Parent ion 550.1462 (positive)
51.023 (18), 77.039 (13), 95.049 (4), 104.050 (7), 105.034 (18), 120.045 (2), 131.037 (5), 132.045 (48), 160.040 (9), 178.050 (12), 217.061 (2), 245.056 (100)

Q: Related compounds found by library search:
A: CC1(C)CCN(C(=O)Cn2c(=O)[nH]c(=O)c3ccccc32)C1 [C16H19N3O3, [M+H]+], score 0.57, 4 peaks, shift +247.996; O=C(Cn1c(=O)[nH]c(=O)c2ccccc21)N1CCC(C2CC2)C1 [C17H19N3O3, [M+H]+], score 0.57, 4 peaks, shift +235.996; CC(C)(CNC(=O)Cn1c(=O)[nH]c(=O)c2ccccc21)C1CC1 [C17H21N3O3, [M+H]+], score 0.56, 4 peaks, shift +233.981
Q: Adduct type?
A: [M+NH4]+
Q: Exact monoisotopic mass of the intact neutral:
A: 532.1118
Q: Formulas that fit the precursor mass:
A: C27H20N2O10 (+1.1 ppm), C25H26Cl2F4N2S (-1.2 ppm), C19H24F4N2O9S (-2.8 ppm), C31H23F3OS2 (-3.5 ppm); 330 CHNOPSFCl formulas within 5 ppm
Q: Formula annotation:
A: C27H20N2O10
Q: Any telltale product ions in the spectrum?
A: 105.034 = benzoyl, 77.039 = phenyl
Q: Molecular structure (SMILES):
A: COc1ccc(C(=O)OC2C=COC=C3C=C4C(=O)N(C)C(=O)C(=O)N4C32)cc1Oc1cc(C=O)ccc1O
Q: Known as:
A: Dethiosecoemestrin
Q: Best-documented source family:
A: Trichocomaceae
Q: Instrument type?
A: Orbitrap ID-X, MSn scans merged into one pseudo-MS2
Q: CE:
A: merged NCE 15/20/40/60
